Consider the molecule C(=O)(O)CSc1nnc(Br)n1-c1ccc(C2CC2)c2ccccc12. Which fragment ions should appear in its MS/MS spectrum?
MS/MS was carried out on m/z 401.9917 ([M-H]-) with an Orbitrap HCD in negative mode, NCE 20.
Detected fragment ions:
[78.9184,10] / [176.8992,100] / [358.0008,5]
